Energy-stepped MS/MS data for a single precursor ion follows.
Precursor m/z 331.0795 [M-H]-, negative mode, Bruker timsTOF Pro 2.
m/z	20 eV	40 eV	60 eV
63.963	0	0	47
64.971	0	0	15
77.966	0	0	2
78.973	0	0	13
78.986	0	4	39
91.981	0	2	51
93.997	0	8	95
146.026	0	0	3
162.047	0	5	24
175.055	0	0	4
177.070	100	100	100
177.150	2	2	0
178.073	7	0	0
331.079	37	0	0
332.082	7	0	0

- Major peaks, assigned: 177.070 C6H13N2O2S-, 162.047 C5H10N2O2S-, 93.997 CH4NO2S-, 91.981 CH2NO2S-, 78.986 CH3O2S-, 78.973 HNO2S-, 64.971 HO2S-, 63.963 O2S-
- Molecular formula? C13H20N2O4S2
- Assigned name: N-(1-phenylmethanesulfonylpiperidin-3-yl)methanesulfonamide
- Enter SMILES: CS(=O)(=O)NC1CCCN(S(=O)(=O)Cc2ccccc2)C1
